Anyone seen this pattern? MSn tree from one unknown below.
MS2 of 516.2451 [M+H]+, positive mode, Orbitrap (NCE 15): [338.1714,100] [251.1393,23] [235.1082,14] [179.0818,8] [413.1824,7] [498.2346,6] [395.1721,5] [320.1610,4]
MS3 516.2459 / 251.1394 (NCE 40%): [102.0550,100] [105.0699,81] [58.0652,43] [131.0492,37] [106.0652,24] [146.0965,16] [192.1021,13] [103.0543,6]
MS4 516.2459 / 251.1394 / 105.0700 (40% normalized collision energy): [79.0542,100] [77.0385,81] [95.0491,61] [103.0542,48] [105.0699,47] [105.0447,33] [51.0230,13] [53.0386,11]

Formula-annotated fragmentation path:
C25H34N5O7+, minus C12H15N3O4 gives C13H19N2O3+, minus C5H10N2O3 gives C8H9+
{"formula": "C25H33N5O7", "name": "Asterinin D", "smiles": "CCC(NC(=O)CC(NC(=O)C(CO)NC(=O)C(CC)NC(=O)c1ccc[nH]1)c1ccccc1)C(=O)O"}
